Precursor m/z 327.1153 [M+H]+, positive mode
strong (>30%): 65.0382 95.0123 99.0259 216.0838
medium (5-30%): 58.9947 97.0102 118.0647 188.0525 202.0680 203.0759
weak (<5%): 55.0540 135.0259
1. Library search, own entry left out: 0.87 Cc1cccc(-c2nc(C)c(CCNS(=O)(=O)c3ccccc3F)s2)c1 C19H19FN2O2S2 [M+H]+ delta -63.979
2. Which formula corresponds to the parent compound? C18H18N2O2S
3. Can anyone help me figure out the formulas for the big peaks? 216.0838 C13H14NS+, 203.0759 C12H13NS+, 202.0680 C12H12NS+, 188.0525 C11H10NS+, 97.0102 C5H5S+, 95.0123 C5H3O2+
4. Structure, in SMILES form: Cc1cccc(-c2nc(C)c(CCNC(=O)c3ccco3)s2)c1
5. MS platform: Orbitrap ID-X
6. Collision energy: NCE 60%
